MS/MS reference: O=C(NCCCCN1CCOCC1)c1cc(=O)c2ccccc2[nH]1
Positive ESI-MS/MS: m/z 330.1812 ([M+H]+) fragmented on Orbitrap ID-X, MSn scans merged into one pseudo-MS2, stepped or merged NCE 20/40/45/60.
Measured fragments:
masses = [63.023,77.038,89.038,95.049,116.049,142.123,162.055,171.055,190.050,201.066,243.113,330.181]
heights = [11,16,47,10,35,39,100,85,14,63,40,17]
annotation = ["","C6H5+","","C6H7O+","C8H6N+","C8H16NO+","","C10H7N2O+","","C11H9N2O2+","C14H15N2O2+","C18H24N3O3+"]
